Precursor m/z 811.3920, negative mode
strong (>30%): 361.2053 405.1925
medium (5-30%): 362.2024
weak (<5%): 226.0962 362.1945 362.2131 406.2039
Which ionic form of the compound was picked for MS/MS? [2M-H]-
What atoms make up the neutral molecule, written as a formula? C23H26N4O3
Precursor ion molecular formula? C46H51N8O6-
Fragment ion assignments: 405.1925 C23H25N4O3-; 361.2053 C22H25N4O-
Rings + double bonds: 13
Any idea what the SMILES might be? CN(Cc1ccccc1)CC1CCN(C(=O)c2ccc3[nH]nc(C(=O)O)c3c2)CC1
What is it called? 5-(4-{[benzyl(methyl)amino]methyl}piperidine-1-carbonyl)-1H-indazole-3-carboxylic acid
Instrument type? Bruker timsTOF Pro 2
Collision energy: 20/40/60 eV combined
CCS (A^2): 291.2
